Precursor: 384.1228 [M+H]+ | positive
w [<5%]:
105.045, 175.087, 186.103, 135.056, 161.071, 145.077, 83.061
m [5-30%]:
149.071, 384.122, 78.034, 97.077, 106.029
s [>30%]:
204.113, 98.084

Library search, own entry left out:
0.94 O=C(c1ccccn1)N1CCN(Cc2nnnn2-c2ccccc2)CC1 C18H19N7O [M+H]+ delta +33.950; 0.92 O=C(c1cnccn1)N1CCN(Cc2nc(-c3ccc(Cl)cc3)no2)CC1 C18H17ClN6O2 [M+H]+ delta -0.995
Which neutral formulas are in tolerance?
C14H21ClF3N5S (-0.8 ppm), C19H18ClN5O2 (+1.6 ppm), C12H23ClFN7S2 (+6.9 ppm), C10H25ClF2N5O2PS (+8.4 ppm), C15H20F3NO7 (-9.6 ppm); 132 CHNOPSFCl formulas within 10 ppm
From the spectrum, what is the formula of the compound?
C19H18ClN5O2
Product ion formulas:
204.113 C11H14N3O+, 175.087 C10H11N2O+, 149.071 C8H9N2O+, 106.029 C6H4NO+, 105.045 C6H5N2+, 98.084 C5H10N2+, 97.077 C5H9N2+, 78.034 C5H4N+
In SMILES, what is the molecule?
O=C(c1ccccn1)N1CCN(Cc2nnc(-c3ccccc3Cl)o2)CC1
Best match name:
1-{[5-(2-chlorophenyl)-1,3,4-oxadiazol-2-yl]methyl}-4-(pyridine-2-carbonyl)piperazine
Instrument:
Bruker timsTOF Pro 2
Energy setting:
20/40/60 eV combined
CCS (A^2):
188.3
